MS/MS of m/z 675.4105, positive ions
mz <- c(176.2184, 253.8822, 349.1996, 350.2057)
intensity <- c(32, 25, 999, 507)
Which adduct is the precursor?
[2M+Na]+
Neutral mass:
326.2107
So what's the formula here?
C19H26N4O
Which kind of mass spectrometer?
Bruker timsTOF Pro 2
Which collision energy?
60 eV
Collision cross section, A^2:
271.6
